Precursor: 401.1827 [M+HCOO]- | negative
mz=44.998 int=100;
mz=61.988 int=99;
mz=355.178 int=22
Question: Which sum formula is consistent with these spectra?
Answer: C19H24N4O3
Question: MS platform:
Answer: Orbitrap ID-X
Question: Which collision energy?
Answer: NCE 20
